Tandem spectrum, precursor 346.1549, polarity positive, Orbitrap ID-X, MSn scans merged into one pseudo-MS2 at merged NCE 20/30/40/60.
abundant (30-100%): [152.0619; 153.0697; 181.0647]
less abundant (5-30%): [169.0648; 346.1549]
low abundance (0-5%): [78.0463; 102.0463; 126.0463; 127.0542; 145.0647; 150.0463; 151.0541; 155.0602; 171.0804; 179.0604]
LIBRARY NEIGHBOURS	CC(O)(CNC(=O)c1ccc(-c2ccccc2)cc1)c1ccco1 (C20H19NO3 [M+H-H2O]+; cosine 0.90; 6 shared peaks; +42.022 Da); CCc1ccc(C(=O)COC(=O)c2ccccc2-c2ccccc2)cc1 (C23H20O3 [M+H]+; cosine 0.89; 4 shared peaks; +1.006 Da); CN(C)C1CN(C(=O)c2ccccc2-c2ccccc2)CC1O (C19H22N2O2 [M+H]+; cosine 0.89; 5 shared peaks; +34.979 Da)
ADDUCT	[M+H]+
FORMULA	C21H19N3O2
FRAGMENTS	181.0647 C13H9O+; 153.0697 C12H9+; 152.0619 C12H8+; 151.0541 C12H7+; 145.0647 C10H9O+
SMILES	O=C(c1ccc(-c2ccccc2)cc1)N1CC(c2nc(C3CC3)no2)C1
